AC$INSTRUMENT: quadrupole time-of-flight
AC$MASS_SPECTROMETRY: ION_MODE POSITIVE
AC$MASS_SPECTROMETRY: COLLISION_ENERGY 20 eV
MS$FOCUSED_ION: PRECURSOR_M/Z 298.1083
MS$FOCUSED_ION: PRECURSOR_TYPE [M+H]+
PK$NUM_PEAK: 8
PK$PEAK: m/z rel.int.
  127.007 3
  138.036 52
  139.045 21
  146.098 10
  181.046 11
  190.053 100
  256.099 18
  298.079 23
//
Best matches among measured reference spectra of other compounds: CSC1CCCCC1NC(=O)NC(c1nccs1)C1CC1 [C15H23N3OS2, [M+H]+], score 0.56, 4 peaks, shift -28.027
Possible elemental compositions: C18H11N5 (-1.4 ppm), C17H15NO4 (+3.1 ppm), C11H17F2NO6 (-4.6 ppm); 35 CHNOPSFCl formulas within 10 ppm
Provide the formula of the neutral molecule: C17H15NO4
In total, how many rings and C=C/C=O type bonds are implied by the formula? 11
Enter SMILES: CC(=O)Oc1cccc(N2C(=O)C3C4C=CC(C4)C3C2=O)c1
